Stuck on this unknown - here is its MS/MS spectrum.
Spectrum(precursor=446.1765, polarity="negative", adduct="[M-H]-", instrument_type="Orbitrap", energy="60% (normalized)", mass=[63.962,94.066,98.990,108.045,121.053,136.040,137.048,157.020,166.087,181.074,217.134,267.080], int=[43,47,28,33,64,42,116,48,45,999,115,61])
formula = C22H29N3O5S
name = ETHYL 4-{[4-(BENZYLCARBAMOYL)PIPERIDIN-1-YL]SULFONYL}-2,5-DIMETHYL-1H-PYRROLE-3-CARBOXYLATE
smiles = CCOC(=O)c1c(C)[nH]c(C)c1S(=O)(=O)N1CCC(C(=O)NCc2ccccc2)CC1
